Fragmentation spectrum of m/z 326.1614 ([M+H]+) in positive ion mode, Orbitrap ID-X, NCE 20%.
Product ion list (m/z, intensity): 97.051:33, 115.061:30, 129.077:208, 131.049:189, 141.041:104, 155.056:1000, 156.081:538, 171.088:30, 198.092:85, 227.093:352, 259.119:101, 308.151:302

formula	C17H19N5O2
smiles	COCc1nc(NC(=O)CC(c2ccccc2)n2cccc2)n[nH]1
